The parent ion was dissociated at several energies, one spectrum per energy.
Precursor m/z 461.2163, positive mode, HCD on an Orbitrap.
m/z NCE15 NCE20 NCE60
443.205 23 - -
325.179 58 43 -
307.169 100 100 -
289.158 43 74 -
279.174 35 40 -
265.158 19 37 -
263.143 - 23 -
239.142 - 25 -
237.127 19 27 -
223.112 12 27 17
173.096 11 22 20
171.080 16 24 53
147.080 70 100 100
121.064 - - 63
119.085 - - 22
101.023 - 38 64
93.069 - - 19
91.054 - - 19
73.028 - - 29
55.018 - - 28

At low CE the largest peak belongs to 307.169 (C21H23O2+); by high CE, 147.080 (C10H11O+) is largest.
- In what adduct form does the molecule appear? [M+H]+
- Fragment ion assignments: 443.205 C25H31O7+; 325.179 C21H25O3+; 307.169 C21H23O2+; 289.158 C21H21O+; 279.174 C20H23O+; 265.158 C19H21O+; 263.143 C19H19O+; 239.142 C17H19O+
- Anyone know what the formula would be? C25H32O8
- How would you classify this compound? Lipids and lipid-like molecules > Steroids and steroid derivatives > Pregnane steroids
- Proposed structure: C1(O)(C(=O)COC(=O)CCC(=O)O)CCC2C3CCC4=CC(=O)C=CC4(C)C3C(O)CC21C
- Name: Prednisolone hemisuccinate
